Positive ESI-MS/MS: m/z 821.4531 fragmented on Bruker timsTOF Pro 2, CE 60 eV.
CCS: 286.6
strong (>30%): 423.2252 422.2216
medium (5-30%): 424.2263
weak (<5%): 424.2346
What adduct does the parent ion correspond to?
[2M+Na]+
Composition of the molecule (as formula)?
C23H30FN3O2
Major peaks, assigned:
422.2216 C23H30FN3NaO2+
Count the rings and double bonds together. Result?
10
